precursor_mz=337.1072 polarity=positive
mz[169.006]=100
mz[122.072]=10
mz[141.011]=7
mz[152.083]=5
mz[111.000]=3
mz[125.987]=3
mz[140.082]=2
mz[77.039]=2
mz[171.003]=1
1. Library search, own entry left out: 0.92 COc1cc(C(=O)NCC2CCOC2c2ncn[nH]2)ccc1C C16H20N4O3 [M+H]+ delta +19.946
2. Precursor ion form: [M+H]+
3. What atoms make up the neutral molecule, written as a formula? C15H17ClN4O3
4. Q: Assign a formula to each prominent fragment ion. 169.006 C8H6ClO2+; 152.083 C7H10N3O+; 141.011 C7H6ClO+; 122.072 C6H8N3+
5. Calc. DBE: 9
6. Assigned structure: O=C(NCC1CCOC1c1ncn[nH]1)c1ccc(OC)c(Cl)c1
7. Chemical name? 3-chloro-4-methoxy-N-{[(2S,3S)-2-(1H-1,2,4-triazol-5-yl)oxolan-3-yl]methyl}benzamide
8. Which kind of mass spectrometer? Bruker timsTOF Pro 2
9. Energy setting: 40 eV
